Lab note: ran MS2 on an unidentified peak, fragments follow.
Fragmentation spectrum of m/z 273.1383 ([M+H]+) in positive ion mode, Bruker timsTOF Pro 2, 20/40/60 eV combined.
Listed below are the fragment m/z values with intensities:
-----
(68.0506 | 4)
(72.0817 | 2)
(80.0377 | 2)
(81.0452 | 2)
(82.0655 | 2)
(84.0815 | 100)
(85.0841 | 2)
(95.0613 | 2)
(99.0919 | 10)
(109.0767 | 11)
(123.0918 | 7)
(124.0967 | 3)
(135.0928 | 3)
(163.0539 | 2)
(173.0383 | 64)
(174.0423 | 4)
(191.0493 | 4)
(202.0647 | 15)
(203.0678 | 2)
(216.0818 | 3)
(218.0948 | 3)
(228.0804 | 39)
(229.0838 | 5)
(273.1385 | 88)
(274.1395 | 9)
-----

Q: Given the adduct [M+H]+, what is the neutral mass? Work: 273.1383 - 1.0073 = 272.1310 Da.
Accurate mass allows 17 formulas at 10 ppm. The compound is C11H20N4O2S (+1.2 ppm, 4 rings plus double bonds).
Breaking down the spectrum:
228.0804 C9H14N3O2S+, loss of dimethylamine or ethylamine (C2H7N)
202.0647 C7H12N3O2S+, loss of C4H9N
173.0383 C6H9N2O2S+, loss of C5H12N2
109.0767 C6H9N2+, loss of C5H12N2O2S
99.0919 C5H11N2+, loss of C6H10N2O2S
84.0815 C5H10N+, loss of C6H11N3O2S
68.0506 C4H6N+, loss of C7H15N3O2S
Substructures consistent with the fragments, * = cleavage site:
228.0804 *C1CN(S(=O)(=O)c2cn(CC)c(C)n2)C1
173.0383 *S(=O)(=O)c1cn(CC)c(C)n1
109.0767 *c1cn(CC)c(C)n1
99.0919 *N1CC(N(C)C)C1
Formula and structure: C11H20N4O2S; CN(C)C1CN(S(=O)(=O)c2cn(CC)c(C)n2)C1
Caveat: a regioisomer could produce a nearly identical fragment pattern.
